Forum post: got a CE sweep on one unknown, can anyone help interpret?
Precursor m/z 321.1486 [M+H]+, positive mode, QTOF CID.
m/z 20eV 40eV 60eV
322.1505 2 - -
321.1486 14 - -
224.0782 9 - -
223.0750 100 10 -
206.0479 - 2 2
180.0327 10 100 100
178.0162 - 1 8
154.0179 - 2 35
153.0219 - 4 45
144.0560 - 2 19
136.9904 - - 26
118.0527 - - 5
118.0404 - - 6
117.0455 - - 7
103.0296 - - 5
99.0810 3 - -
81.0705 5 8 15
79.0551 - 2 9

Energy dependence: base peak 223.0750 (C10H12ClN4+) at low CE -> 180.0327 (C8H7ClN3+) at high CE.
1. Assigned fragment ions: 223.0750 C10H12ClN4+; 180.0327 C8H7ClN3+; 154.0179 C6H5ClN3+; 153.0219 C7H6ClN2+; 144.0560 C8H6N3+; 136.9904 C6H2ClN2+; 81.0705 C6H9+
2. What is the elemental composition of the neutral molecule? C16H21ClN4O
3. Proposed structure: CC(C)CCC(=O)N1CCN(c2ncc(C#N)cc2Cl)CC1
4. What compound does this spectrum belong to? 5-chloro-6-[4-(4-methylpentanoyl)piperazin-1-yl]pyridine-3-carbonitrile
